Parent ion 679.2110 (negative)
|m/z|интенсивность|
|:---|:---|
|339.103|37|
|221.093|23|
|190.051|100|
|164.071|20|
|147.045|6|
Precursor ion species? [2M-H]-
What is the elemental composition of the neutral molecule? C15H20N2O5S
Parent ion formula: C30H39N4O10S2-
For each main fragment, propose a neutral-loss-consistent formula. 221.093 C11H13N2O3-; 190.051 C10H8NO3-; 164.071 C9H10NO2-; 147.045 C9H7O2-
Structure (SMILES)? CN(C(=O)NC(Cc1ccccc1)C(=O)O)C1CCS(=O)(=O)C1
Which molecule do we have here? (2S)-2-{[(1,1-dioxo-1lambda6-thiolan-3-yl)(methyl)carbamoyl]amino}-3-phenylpropanoic acid
Instrument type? Bruker timsTOF Pro 2
CE: 40 eV
CCS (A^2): 248.5
